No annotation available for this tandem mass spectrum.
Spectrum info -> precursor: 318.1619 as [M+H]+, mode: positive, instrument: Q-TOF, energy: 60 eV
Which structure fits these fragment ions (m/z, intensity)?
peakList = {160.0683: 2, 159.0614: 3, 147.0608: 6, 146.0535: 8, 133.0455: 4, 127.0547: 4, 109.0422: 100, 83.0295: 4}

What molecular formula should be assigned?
C17H20FN3O2
Predicted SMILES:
Cc1cc(C(=O)NCC2(c3ccc(F)cc3)CCOCC2)[nH]n1
